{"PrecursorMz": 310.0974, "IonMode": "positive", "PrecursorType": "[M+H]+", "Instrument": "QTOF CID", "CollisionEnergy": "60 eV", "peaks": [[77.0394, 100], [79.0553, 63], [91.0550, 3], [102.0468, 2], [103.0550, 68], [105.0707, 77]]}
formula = C12H15N5O3S
fragments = 105.0707 C8H9+; 103.0550 C8H7+; 91.0550 C7H7+; 77.0394 C6H5+
groups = amide; sulfonamide; benzene ring
smiles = c1(C)cc(C)ccc1S(=O)(=O)Nc1[nH]nnc1C(=O)NC
